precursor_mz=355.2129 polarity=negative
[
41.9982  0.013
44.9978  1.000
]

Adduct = [M+HCOO]-
Formula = C18H30O4
Rdbe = 4
Np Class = Terpenoids; Diterpenoids
Smiles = CC(=O)C=CC1C(C)(O)C(O)C(O)C2C(C)(C)CCCC21C
Name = Sterebin A
Reported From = Stevia rebaudiana
Instrument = Orbitrap ID-X
Collision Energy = NCE 60%
